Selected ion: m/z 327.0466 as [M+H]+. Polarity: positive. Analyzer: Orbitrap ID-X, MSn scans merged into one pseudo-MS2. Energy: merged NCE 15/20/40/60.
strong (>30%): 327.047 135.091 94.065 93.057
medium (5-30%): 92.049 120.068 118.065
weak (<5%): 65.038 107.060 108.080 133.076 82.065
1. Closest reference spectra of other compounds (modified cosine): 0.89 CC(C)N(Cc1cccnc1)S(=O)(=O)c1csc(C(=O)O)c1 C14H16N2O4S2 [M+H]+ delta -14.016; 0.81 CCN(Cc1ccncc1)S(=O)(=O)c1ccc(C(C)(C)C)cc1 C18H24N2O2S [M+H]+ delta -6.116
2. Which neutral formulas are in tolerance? C13H14N2O4S2 (-0.5 ppm), C12H16ClFO5S (+0.7 ppm), C21H10O2S (-2.5 ppm); 52 CHNOPSFCl formulas within 5 ppm
3. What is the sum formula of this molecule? C13H14N2O4S2
4. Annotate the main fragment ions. 135.091 C8H11N2+, 120.068 C7H8N2+, 118.065 C8H8N+, 107.060 C6H7N2+, 94.065 C6H8N+, 93.057 C6H7N+, 92.049 C6H6N+
5. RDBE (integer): 8
6. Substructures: carboxylic acid; sulfonamide; pyridine; thiophene
7. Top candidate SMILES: CC(C(=O)O)N(Cc1cccnc1)S(=O)(=O)c1ccsc1
